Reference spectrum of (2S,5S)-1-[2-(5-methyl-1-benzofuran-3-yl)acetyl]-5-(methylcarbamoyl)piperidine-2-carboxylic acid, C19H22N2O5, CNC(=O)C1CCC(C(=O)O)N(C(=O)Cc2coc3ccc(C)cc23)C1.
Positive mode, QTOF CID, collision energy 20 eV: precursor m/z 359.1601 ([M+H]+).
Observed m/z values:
intense (above 30% of base peak): 313.1549 [C18H21N2O3+] 187.1084 [C8H15N2O3+]
moderate (5-30%): 282.1129 [C17H16NO3+] 173.0601 [C11H9O2+] 141.1029 [C7H13N2O+] 341.1500 [C19H21N2O4+] 295.1439 [C18H19N2O2+] 254.1184 [C16H16NO2+]
faint (below 5%): 145.0653 [C10H9O+] 359.1639 [C19H23N2O5+] 169.0993 98.0624
Ion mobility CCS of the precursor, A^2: 177.4
